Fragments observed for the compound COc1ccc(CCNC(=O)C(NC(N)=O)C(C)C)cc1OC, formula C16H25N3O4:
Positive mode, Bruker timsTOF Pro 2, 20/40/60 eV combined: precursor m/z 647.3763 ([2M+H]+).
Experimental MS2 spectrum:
[72.080 Th / 14 "C4H10N+", 115.087 Th / 8 "C5H11N2O+", 143.079 Th / 6, 165.091 Th / 85 "C10H13O2+", 167.097 Th / 3, 182.118 Th / 60 "C10H16NO2+", 183.117 Th / 4, 281.187 Th / 71 "C15H25N2O3+", 307.163 Th / 7 "C16H23N2O4+", 324.192 Th / 100 "C16H26N3O4+"]
Ion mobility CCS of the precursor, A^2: 236.7
